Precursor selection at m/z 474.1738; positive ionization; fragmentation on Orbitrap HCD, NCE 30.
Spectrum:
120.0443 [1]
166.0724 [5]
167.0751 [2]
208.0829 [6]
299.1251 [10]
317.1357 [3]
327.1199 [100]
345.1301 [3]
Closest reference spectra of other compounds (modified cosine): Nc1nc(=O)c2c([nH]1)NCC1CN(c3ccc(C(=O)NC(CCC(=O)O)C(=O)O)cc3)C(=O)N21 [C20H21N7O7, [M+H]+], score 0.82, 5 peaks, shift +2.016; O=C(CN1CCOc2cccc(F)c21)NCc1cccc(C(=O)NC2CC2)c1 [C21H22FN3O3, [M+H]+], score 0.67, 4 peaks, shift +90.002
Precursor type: [M+H]+
Formulas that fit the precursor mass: C12H31Cl2F2N9O2S (-0.3 ppm), C19H31Cl2F2N3O4 (+1.2 ppm), C20H23N7O7 (+1.3 ppm), C21H29F6NS2 (+4.1 ppm); 132 CHNOPSFCl formulas within 5 ppm
Empirical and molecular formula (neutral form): C20H23N7O7
What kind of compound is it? Organoheterocyclic compounds > Pteridines and derivatives > Pterins and derivatives
Biosynthetic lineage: Alkaloids > Pseudoalkaloids > pteridine alkaloids
What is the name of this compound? Calcium levofolinate
Report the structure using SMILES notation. Nc1nc(=O)c2c([nH]1)NCC(CNc1ccc(C(=O)NC(CCC(=O)O)C(=O)O)cc1)N2C=O
Give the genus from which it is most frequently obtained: Homo
